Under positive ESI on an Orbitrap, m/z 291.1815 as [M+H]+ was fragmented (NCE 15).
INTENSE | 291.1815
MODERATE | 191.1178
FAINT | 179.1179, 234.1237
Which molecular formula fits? C15H22N4O2
Putative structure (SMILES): CC1CN(c2ccc(CNC(=O)NC3CC3)cn2)CCO1
